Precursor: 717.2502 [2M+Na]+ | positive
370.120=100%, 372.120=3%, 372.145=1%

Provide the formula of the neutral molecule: C17H21N3O3S
How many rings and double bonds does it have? 9
Instrument: Bruker timsTOF Pro 2
Which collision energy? stepped 20/40/60 eV
CCS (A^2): 245.6
